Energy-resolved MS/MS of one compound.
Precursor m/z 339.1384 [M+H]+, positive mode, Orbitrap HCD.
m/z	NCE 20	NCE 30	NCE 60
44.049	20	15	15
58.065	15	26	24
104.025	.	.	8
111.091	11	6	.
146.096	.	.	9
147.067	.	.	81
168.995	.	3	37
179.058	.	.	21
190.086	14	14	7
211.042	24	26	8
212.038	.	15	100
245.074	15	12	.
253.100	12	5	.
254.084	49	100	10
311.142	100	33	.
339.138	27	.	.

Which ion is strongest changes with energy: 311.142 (C15H23N2O3S+) at the low end, 212.038 (C9H10NO3S+) at the high end.
- What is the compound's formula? C16H22N2O4S
- Proposed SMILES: CC(C)S(=O)(=O)c1cccc(C(=O)N2CCNC(=O)C2(C)C)c1
